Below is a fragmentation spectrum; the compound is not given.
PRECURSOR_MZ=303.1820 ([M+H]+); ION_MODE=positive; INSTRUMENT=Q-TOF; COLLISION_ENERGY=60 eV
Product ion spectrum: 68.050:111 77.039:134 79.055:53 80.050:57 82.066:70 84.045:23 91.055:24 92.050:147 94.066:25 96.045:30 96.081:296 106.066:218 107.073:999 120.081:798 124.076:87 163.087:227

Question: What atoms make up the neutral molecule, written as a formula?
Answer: C16H22N4O2
Question: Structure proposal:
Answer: Cc1ccc(CCNC(=O)NC2CC(=O)N(C3CC3)C2)cn1
Question: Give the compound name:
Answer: 3-(1-cyclopropyl-5-oxopyrrolidin-3-yl)-1-[2-(6-methylpyridin-3-yl)ethyl]urea
